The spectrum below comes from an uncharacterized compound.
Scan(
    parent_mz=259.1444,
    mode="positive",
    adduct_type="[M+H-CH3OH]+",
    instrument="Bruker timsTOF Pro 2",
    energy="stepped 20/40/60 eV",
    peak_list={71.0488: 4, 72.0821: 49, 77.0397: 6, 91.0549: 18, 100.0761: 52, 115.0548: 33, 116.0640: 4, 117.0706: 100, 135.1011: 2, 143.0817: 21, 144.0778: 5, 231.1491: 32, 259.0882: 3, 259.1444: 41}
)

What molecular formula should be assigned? C16H22N2O3
Candidate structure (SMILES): c1cccc2c1CC(NC(=O)NCC(C)(C)C(=O)OC)C2
